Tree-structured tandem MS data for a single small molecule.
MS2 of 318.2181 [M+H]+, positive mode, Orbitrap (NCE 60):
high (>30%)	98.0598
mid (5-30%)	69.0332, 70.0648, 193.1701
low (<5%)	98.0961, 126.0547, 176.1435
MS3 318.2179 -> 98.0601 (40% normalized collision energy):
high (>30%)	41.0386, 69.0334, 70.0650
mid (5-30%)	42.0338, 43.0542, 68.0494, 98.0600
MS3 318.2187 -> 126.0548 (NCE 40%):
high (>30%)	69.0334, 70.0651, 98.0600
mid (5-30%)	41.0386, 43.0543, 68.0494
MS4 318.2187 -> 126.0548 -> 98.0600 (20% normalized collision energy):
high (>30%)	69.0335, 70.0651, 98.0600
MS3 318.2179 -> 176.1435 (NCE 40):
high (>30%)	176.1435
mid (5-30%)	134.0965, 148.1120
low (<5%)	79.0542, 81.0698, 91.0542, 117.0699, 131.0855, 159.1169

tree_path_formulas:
C18H28N3O2+ -(C13H20N2O)-> C5H8NO+
C18H28N3O2+ -(C12H20N2)-> C6H8NO2+ -(CO)-> C5H8NO+
C18H28N3O2+ -(C6H10N2O2)-> C12H18N+
FORMULA: C18H27N3O2
SMILES: O=C1CCCN1CC(=O)N1N=C2CCCCC2C12CCCCC2
